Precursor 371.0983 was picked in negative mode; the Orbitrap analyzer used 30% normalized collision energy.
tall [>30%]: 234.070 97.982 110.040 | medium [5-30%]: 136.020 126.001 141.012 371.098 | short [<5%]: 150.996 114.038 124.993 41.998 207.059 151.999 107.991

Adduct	[M-H]-
Neutral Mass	372.1056
Formula	C18H17FN4O2S
Fragments	234.070 C11H12N3OS-
Groups	urea; benzene ring; piperidine; furan; aryl fluoride
Smiles	O=C(Nc1ccc(F)cc1)N1CCC(c2nnc(-c3ccco3)s2)CC1
